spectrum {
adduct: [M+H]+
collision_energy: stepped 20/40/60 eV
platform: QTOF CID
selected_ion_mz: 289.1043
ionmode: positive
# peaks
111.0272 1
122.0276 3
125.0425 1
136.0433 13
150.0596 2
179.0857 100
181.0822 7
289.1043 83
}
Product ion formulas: 179.0857 C6H15N2O2S+; 136.0433 C4H10NO2S+; 122.0276 C3H8NO2S+
Name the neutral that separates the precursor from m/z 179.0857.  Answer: C6H6S
Which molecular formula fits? C12H20N2O2S2
Ring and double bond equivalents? 4
Which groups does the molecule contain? tertiary amine, sulfonamide, thiophene
Inferred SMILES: CCS(=O)(=O)NCCCN1CCc2sccc2C1
